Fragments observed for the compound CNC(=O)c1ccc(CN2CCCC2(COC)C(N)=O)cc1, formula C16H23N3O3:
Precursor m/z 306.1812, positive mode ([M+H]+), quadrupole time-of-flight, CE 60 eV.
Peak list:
77.039 (4, C6H5+), 89.039 (4, C7H5+), 90.047 (11, C7H6+), 91.054 (8, C7H7+), 105.058 (2, C7H7N+), 107.050 (6, C7H7O+), 118.042 (7), 119.073 (5, C8H9N+), 120.081 (100, C8H10N+)
